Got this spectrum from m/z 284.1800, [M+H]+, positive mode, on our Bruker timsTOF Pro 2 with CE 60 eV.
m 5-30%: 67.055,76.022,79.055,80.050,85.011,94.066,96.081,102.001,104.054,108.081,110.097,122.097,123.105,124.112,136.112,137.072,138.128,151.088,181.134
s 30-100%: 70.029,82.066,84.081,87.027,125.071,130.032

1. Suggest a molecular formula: C14H25N3OS
2. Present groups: tertiary amine, urea, thioether, piperidine
3. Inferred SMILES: C=C(C)CN1CCC(NC(=O)N2CCSCC2)CC1
